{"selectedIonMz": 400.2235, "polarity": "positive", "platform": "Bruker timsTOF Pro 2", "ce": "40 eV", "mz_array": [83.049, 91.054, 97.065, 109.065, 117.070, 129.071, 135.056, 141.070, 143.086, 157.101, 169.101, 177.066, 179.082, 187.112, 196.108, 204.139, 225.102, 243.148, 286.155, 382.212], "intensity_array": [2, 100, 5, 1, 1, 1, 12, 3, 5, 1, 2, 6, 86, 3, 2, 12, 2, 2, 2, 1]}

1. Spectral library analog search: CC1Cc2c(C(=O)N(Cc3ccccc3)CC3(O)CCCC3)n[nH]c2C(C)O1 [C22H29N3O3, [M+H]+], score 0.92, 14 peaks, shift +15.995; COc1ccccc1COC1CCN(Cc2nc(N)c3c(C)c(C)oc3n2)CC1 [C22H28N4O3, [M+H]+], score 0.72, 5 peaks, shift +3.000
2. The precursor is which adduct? [M+H]+
3. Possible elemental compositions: C22H29N3O4 (+1.0 ppm), C12H27F2N9O4 (+2.0 ppm), C23H30FN3S (+4.4 ppm), C22H32ClF2NO (+5.4 ppm); 64 CHNOPSFCl formulas within 10 ppm
4. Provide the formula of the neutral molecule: C22H29N3O4
5. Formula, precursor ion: C22H30N3O4+
6. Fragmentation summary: 204.139 C13H18NO+; 179.082 C9H11N2O2+; 177.066 C9H9N2O2+; 135.056 C7H7N2O+; 91.054 C7H7+
7. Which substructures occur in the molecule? amide, alcohol, benzene ring, pyrazole
8. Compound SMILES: CC1Cc2c(C(=O)N(Cc3ccccc3)CC3(O)CCOCC3)n[nH]c2C(C)O1
